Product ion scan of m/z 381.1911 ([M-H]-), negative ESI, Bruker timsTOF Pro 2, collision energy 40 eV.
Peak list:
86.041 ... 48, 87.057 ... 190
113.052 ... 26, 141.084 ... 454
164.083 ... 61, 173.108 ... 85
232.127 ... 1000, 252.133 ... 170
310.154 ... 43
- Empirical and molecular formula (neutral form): C19H25F3N4O
- List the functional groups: tertiary amine, urea, benzene ring, indole, piperidine, trifluoromethyl
- Putative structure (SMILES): CCN(Cc1ccc2[nH]ccc2c1)C(=O)NC1CCN(CC(F)(F)F)CC1
